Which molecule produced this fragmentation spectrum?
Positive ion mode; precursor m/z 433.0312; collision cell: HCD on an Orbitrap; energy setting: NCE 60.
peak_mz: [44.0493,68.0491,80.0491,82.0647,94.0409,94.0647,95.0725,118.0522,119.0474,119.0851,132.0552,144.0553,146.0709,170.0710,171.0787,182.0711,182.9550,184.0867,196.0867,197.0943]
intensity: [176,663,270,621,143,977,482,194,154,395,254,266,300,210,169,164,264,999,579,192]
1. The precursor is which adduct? [M+H]+
2. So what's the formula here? C18H17BrN4O2S
3. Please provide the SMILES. N#Cc1ccc(N2CC3CN(S(=O)(=O)c4ccccc4Br)CC3C2)nc1
